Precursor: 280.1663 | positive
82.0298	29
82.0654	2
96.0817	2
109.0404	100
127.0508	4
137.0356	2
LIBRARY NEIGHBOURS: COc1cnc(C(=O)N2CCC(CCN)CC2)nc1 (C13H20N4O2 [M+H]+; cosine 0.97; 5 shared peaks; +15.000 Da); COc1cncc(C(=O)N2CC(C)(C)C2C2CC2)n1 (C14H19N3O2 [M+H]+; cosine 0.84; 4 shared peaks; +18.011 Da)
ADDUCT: [M+H]+
NEUTRAL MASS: 279.1583
CANDIDATE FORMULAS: C11H22FN3O4 (-1.5 ppm), C14H21N3O3 (+2.6 ppm), C9H22ClN7O (+5.7 ppm), C12H18FN7 (-6.3 ppm), C11H25N3O3S (-9.5 ppm); 11 CHNOPSFCl formulas within 10 ppm
FORMULA: C14H21N3O3
SMILES: CCCC1(CO)CCN(C(=O)c2ncc(OC)cn2)C1
NAME: [1-(5-methoxypyrimidine-2-carbonyl)-3-propylpyrrolidin-3-yl]methanol
INSTRUMENT: Bruker timsTOF Pro 2
COLLISION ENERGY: 60 eV
CCS: 162.3
